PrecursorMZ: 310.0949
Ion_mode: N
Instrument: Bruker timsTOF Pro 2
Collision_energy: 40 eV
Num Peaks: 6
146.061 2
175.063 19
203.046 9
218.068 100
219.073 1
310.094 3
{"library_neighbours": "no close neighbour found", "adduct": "[M-H]-", "candidate_formulas": "C15H13N5O3 (+1.1 ppm), C11H18FNO8 (+1.7 ppm), C11H17F3N3O2P (+3.6 ppm); 39 CHNOPSFCl formulas within 10 ppm", "formula": "C15H13N5O3", "precursor_ion": "C15H12N5O3-", "fragments": "218.068 C9H8N5O2-", "smiles": "Cc1cn2c3c(=O)[nH]c(=O)n(C)c3nc2n1-c1cccc(O)c1"}
